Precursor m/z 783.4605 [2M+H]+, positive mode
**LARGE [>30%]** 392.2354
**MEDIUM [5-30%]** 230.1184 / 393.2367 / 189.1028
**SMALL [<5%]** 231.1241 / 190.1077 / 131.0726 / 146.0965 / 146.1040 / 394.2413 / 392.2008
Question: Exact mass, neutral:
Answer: 391.2260
Question: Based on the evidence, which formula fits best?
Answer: C24H29N3O2
Question: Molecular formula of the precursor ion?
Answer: C48H59N6O4+
Question: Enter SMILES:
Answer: CCCn1c(C)c(C(=O)N2CCC(c3ccncc3)CC2)c2cc(OC)ccc21
Question: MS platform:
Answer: Bruker timsTOF Pro 2
Question: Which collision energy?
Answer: stepped 20/40/60 eV
Question: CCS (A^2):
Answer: 285.7
